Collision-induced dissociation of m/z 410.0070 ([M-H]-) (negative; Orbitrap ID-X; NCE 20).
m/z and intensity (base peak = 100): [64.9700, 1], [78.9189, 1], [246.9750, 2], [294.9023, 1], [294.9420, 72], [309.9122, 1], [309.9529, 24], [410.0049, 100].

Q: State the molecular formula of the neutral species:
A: C17H18BrNO4S
Q: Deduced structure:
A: CC(C)C(NS(=O)(=O)c1ccc(-c2ccc(Br)cc2)cc1)C(=O)O
